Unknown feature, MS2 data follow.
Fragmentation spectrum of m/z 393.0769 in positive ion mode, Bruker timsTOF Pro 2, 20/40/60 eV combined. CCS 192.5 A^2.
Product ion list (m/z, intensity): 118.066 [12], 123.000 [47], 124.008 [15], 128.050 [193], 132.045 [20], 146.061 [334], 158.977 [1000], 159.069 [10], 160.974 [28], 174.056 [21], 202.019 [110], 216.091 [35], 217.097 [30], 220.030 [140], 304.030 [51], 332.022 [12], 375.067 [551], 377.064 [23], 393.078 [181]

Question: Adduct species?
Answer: [M+H]+
Question: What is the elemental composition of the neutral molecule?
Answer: C19H18Cl2N2O3
Question: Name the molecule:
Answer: N-[(3,4-dichlorophenyl)methyl]-N-(2-hydroxyethyl)-2-(2-oxo-2,3-dihydro-1H-indol-3-yl)acetamide
Question: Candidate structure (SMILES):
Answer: O=C1Nc2ccccc2C1CC(=O)N(CCO)Cc1ccc(Cl)c(Cl)c1
